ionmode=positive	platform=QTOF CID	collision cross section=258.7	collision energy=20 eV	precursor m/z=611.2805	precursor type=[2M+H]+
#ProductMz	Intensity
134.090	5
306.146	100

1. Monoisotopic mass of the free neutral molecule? 305.1376
2. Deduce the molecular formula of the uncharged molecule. C15H19N3O4
3. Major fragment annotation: 306.146 C15H20N3O4+
4. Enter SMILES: C1(=O)CN(C(=O)C2CCC(=O)N2C)CCN1c1ccc(C)o1
